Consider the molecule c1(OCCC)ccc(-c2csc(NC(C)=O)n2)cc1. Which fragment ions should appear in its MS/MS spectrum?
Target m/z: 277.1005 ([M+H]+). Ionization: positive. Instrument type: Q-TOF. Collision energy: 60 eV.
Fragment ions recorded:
mz=77.0386 int=16; mz=79.0543 int=14; mz=89.0387 int=15; mz=107.0494 int=100; mz=122.0605 int=17; mz=123.0263 int=18; mz=133.0110 int=52; mz=133.0526 int=17; mz=151.0220 int=22; mz=164.0409 int=23; mz=166.0328 int=19; mz=193.0438 int=15
